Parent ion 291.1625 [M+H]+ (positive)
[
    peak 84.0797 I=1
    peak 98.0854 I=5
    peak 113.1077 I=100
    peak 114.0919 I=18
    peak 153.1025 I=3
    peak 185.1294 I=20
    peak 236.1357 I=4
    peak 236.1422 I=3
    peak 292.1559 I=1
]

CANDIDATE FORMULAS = C17H23ClN2 (+0.9 ppm), C15H19FN4O (+3.2 ppm), C18H18N4 (+7.2 ppm), C14H23FO5 (+7.8 ppm); 17 CHNOPSFCl formulas within 10 ppm
FORMULA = C15H19FN4O
SMILES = C1(C)CN(Cc2nc(-c3ccc(F)c(C)c3)no2)CCN1
INSTRUMENT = Bruker timsTOF Pro 2
COLLISION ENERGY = 20 eV
CCS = 170.8
